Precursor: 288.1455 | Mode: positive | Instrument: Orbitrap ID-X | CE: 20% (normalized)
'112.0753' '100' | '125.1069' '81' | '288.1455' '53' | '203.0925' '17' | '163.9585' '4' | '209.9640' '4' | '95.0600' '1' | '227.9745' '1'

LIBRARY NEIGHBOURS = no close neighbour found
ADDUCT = [M+H]+
CANDIDATE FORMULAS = C14H17N5O2 (0.0 ppm), C10H22FNO7 (+0.7 ppm), C9H18ClN9 (+3.0 ppm), C8H23Cl2N7 (-3.4 ppm), C9H17F4N5O (+4.5 ppm); 10 CHNOPSFCl formulas within 5 ppm
FORMULA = C14H17N5O2
PRECURSOR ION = C14H18N5O2+
FRAGMENTS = 203.0925 C10H11N4O+; 125.1069 C7H13N2+; 112.0753 C6H10NO+
RDBE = 9
SMILES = n12ncnc1cccc2C(=O)N(C)CCN1CCCC1=O
